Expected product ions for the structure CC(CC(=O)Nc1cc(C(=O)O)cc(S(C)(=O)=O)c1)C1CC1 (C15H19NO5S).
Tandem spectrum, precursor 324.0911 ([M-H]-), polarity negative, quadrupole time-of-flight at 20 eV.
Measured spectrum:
"mass","rel_int"
"78.9867","7"
"170.0275","3"
"200.1075","3"
"217.1111","13"
"265.0780","3"
"280.1014","100"
"324.0917","15"
